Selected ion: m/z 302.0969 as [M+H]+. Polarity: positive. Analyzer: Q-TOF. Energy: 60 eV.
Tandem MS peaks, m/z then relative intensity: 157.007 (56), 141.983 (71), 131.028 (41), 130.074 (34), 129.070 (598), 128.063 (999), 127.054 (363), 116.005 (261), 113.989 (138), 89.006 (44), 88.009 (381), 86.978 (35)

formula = C15H15N3O2S
smiles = COc1cnc(NC(=O)N2C3CCC2c2ccccc23)s1
